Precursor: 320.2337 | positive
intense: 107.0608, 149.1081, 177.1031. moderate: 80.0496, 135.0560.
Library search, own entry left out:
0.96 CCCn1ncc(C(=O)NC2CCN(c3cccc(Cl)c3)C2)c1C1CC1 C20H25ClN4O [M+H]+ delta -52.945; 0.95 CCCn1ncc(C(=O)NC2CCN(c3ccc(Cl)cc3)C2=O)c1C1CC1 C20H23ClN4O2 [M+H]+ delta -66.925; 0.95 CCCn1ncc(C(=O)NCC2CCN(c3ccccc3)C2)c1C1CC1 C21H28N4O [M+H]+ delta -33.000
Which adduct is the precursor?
[M+H]+
What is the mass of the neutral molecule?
319.2260
Formula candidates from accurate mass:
C18H29N3O2 (+1.4 ppm), C13H30ClN7 (+4.1 ppm), C11H26FN9O (+6.2 ppm), C16H28F3N3 (+9.1 ppm); 11 CHNOPSFCl formulas within 10 ppm
Predicted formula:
C18H29N3O2
Double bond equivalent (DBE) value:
6
SMILES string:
CCCn1ncc(C(=O)NCC2CCCC(C)(C)O2)c1C1CC1
Name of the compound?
5-cyclopropyl-N-[(6,6-dimethyloxan-2-yl)methyl]-1-propyl-1H-pyrazole-4-carboxamide
Which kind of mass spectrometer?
Bruker timsTOF Pro 2
Which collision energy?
40 eV
CCS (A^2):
181.3
